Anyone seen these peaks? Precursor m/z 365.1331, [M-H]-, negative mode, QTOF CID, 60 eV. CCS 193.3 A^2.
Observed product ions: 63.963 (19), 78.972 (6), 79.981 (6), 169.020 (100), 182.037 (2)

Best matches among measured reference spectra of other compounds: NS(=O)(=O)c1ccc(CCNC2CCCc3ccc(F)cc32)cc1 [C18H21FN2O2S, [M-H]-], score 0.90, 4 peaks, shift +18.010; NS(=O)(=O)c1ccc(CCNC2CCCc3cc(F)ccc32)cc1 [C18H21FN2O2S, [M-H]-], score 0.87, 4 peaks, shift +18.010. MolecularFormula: C21H22N2O2S. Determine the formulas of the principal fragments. 169.020 C7H7NO2S-, 79.981 H2NO2S-, 78.972 HNO2S-, 63.963 O2S-. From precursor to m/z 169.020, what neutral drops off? C14H14N. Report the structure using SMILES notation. NS(=O)(=O)c1ccc(CCNC(c2ccccc2)c2ccccc2)cc1.
